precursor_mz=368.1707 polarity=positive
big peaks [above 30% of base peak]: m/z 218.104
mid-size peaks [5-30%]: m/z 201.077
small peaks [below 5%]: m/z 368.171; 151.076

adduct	[M+H]+
formula	C19H21N5O3
fragments	218.104 C10H12N5O+; 201.077 C10H9N4O+; 151.076 C9H11O2+
smiles	CC(CO)(NC(=O)Nc1ccn(Cc2ccccn2)n1)c1cccc(O)c1
instrument	Bruker timsTOF Pro 2
collision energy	20 eV
ccs	187.7
